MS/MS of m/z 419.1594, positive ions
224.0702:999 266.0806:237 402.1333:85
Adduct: [M+NH4]+
Formula: C24H19NO5
Neutral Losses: H3N (ammonia from the adduct) to 402.1333
Class: Phenol esters
Smiles: c1cc(OC(C)=O)ccc1C1(c2ccc(OC(C)=O)cc2)C(=O)Nc2ccccc21
Name: Oxyphenisatin acetate
Instrument: Orbitrap ID-X
Collision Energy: NCE 20%
